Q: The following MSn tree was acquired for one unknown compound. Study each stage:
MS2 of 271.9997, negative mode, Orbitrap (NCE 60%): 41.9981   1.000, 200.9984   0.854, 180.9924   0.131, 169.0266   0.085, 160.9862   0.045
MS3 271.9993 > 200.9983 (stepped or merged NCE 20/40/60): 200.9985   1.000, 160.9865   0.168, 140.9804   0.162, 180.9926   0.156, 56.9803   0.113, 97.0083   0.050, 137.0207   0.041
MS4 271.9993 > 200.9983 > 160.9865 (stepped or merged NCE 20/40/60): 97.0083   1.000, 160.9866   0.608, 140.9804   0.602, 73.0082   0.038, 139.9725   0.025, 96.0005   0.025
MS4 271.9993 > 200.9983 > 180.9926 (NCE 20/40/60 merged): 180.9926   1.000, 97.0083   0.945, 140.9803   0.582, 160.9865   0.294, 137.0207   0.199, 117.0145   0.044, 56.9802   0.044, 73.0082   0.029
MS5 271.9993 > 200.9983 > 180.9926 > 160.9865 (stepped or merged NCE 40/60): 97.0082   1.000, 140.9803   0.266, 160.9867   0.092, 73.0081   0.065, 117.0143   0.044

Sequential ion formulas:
C11H5F3NO2S- -(C2HNO2)-> C9H4F3S- -(F2H2)-> C9H2FS-
C11H5F3NO2S- -(C2HNO2)-> C9H4F3S- -(FH)-> C9H3F2S- -(FH)-> C9H2FS-
adduct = [M-H]-
formula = C11H6F3NO2S
smiles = O=C1NC(=O)C(=Cc2cccc(C(F)(F)F)c2)S1
name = TCS-PIM-1-4a
